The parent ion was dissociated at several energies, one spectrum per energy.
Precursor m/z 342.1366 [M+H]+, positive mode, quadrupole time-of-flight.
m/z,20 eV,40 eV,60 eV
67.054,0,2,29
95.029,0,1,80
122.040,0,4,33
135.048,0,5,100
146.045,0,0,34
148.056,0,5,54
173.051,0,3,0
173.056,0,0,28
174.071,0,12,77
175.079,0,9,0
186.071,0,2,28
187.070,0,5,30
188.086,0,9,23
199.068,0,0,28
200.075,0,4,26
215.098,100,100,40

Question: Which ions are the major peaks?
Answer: 215.098 C13H12FN2+; 200.075 C12H9FN2+; 199.068 C12H8FN2+; 186.071 C12H9FN+; 95.029 C6H4F+
Question: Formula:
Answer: C17H16FN5O2
Question: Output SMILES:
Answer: n1cn(Cc2nn(-c3ccc(F)cc3)c3c2CCC3)nc1C(=O)OC
Question: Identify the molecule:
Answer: methyl 1-{[1-(4-fluorophenyl)-1H,4H,5H,6H-cyclopenta[c]pyrazol-3-yl]methyl}-1H-1,2,4-triazole-3-carboxylate
